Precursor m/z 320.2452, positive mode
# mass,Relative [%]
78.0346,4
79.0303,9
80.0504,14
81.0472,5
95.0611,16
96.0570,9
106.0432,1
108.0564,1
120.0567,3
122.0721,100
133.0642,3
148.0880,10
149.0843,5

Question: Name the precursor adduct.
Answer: [M+H]+
Question: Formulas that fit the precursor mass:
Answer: C17H29N5O (+2.2 ppm), C16H33NO5 (+6.4 ppm), C14H33N5OS (-8.3 ppm); 7 CHNOPSFCl formulas within 10 ppm
Question: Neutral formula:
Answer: C17H29N5O
Question: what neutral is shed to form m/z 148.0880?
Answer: C9H20N2O
Question: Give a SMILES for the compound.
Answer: CC(C)C(CNC(=O)N1CCN(c2ncccn2)CC1)C(C)C
Question: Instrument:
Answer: Bruker timsTOF Pro 2
Question: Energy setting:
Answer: 60 eV
Question: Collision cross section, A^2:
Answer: 176.1
